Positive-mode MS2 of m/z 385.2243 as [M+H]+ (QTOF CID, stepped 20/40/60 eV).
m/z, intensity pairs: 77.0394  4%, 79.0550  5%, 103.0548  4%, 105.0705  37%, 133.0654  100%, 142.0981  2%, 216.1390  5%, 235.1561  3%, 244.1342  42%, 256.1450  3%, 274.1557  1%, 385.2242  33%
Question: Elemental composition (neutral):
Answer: C21H28N4O3
Question: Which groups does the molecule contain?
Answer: amide; methoxy; benzene ring; piperidine; pyrazole
Question: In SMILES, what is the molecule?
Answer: COCCn1ccc(NC(=O)C2CCCN(C(=O)c3cc(C)cc(C)c3)C2)n1
